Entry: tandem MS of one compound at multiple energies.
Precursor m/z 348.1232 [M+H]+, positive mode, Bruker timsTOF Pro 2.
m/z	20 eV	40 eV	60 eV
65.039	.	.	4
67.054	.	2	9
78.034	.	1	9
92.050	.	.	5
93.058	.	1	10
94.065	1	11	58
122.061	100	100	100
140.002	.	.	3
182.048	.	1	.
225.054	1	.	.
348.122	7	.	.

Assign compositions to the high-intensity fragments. 122.061 C7H8NO+, 94.065 C6H8N+, 93.058 C6H7N+
What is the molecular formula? C16H18ClN5O2
Which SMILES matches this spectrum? COc1ccc(CNC(=O)c2nc(N3CCCC3)ncc2Cl)cn1
What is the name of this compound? 5-chloro-N-[(6-methoxypyridin-3-yl)methyl]-2-(pyrrolidin-1-yl)pyrimidine-4-carboxamide
